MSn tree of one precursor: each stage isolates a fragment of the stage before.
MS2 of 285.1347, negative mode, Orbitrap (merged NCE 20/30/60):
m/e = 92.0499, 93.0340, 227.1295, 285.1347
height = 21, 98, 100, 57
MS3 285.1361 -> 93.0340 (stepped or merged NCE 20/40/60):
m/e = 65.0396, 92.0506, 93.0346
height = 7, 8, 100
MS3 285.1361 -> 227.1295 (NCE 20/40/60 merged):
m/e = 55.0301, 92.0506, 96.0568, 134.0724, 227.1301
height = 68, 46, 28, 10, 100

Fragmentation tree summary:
C15H17N4O2- -(C9H12N4O)-> C6H5O-
C15H17N4O2- -(C2H2O2)-> C13H15N4-
Question: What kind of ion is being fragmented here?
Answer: [M-H]-
Question: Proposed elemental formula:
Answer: C15H18N4O2
Question: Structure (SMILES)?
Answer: Cc1nc2n(n1)CC(NC(=O)COc1ccccc1)CC2
